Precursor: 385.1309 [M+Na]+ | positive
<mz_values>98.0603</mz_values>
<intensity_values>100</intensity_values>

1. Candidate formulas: C17H22N4O3S (+1.2 ppm), C15H24FN2O5P (+2.7 ppm), C15H27N2O4PS (-3.4 ppm), C14H26N4O3S2 (-8.2 ppm); 92 CHNOPSFCl formulas within 10 ppm
2. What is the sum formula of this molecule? C17H22N4O3S
3. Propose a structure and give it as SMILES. O=C(CN1CCOCC1c1nc(-c2cccs2)no1)NCC1CCC1
4. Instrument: Bruker timsTOF Pro 2
5. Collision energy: 60 eV
6. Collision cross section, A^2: 194.1
